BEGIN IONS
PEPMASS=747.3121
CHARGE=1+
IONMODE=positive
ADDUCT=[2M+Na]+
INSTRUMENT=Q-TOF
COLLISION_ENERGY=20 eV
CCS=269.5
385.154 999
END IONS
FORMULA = C22H22N2O3
